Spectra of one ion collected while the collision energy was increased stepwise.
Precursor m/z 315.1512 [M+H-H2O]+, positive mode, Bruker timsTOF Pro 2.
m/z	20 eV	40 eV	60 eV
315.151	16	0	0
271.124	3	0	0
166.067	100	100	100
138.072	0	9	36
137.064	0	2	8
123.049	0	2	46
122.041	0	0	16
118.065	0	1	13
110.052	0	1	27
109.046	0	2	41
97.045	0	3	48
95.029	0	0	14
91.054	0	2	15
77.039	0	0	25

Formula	C18H21FN2O3
Smiles	CCOc1ccc(NC(=O)c2ccc(N(C)C)cc2F)cc1CO
